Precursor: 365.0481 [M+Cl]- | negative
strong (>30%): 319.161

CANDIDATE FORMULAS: C15H14N4O3S (+0.1 ppm), C7H15F5N4O3S (+0.6 ppm), C10H14F4N4O2S (+4.1 ppm); 42 CHNOPSFCl formulas within 5 ppm
FORMULA: C15H14N4O3S
INSTRUMENT: Orbitrap ID-X
COLLISION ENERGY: NCE 20%
